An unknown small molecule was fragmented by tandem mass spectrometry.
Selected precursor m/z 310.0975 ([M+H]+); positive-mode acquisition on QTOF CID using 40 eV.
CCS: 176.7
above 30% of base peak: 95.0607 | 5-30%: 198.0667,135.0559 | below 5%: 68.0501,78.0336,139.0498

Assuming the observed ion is [M+H]+, M is 310.0975 - 1.0073 = 309.0902 Da.
formula_candidates=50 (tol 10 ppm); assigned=C12H15N5O3S; error=+2.1 ppm; rdbe=8
Fragment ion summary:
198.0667 C11H8N3O+, loss of CH8N2O2S
95.0607 C5H7N2+, loss of C7H9N3O3S
Interpreted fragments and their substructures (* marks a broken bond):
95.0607 *C(C)c1cc[nH]n1
Output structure CNS(=O)(=O)c1ccc(C(=O)NC(C)c2cc[nH]n2)cn1, formula C12H15N5O3S.
